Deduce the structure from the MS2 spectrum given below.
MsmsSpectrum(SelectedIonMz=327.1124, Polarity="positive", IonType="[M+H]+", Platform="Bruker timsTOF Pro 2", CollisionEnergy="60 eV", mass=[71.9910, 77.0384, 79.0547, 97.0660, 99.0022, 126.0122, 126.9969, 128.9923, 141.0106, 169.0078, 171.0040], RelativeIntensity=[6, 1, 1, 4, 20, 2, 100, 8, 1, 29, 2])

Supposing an [M+H]+ ion, M works out to 327.1124 - 1.0073 = 326.1051 Da.
Formula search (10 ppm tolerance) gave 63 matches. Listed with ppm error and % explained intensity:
C13H18N4O4S +0.8 ppm, 99%
C10H19FN4O5S -2.7 ppm, 99%
C8H19ClN8O2S +3.4 ppm, 96%
C8H13F3N8O3 -3.5 ppm, 96%
C11H23N2O5PS -4.3 ppm, 99%
Tied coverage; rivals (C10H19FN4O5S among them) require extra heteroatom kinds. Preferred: C13H18N4O4S, +0.8 ppm, RDBE 7.
Which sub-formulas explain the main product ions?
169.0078 C6H5N2O2S+, loss of C7H14N2O2
126.9969 C4H3N2OS+, loss of C9H16N2O3
99.0022 C3H3N2S+, loss of C10H16N2O4
97.0660 C6H9O+, loss of C7H10N4O3S
Observed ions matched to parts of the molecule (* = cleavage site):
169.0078 *C(=O)c1csc(NC(C)=O)n1
99.0022 *Nc1nc(*)cs1
97.0660 *CC1(*)CCOCC1
The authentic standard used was N-[(4-carbamoyloxan-4-yl)methyl]-2-acetamido-1,3-thiazole-4-carboxamide, C13H18N4O4S, SMILES CC(=O)Nc1nc(C(=O)NCC2(C(N)=O)CCOCC2)cs1.
